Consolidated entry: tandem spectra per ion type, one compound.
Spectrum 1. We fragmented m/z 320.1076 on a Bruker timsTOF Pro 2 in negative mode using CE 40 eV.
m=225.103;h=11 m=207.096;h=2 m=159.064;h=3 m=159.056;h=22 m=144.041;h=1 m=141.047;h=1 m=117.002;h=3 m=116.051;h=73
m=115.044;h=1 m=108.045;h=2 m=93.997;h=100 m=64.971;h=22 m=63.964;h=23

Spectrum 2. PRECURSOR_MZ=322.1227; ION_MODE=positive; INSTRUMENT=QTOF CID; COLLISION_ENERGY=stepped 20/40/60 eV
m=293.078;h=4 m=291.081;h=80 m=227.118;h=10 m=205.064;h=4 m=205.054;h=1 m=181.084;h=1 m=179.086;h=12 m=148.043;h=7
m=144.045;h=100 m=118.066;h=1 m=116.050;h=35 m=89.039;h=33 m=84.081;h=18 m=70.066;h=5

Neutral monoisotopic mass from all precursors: 321.1149 from 320.1076 as [M-H]-, 321.1154 from 322.1227 as [M+H]+.
Give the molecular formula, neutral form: C15H19N3O3S
Fragmentation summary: from the [M+H]+ precursor, 291.081 C14H15N2O3S+, 227.118 C14H15N2O+, 144.045 C9H6NO+, 116.050 C8H6N+, 84.081 C5H10N+
SMILES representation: CNS(=O)(=O)CC1CCCN1C(=O)c1cc2ccccc2[nH]1
